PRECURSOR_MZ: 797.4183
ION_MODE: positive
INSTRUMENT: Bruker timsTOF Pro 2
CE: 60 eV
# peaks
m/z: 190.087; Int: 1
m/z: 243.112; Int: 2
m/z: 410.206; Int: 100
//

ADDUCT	[2M+Na]+
NEUTRAL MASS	387.2158
FORMULA	C21H29N3O4
RDBE	9
SMILES	N1(C(=O)Cc2ccc(NC(=O)C(C)NC(=O)C3CCCC3)cc2)CCOCC1
NAME	2-(cyclopentylformamido)-N-{4-[2-(morpholin-4-yl)-2-oxoethyl]phenyl}propanamide
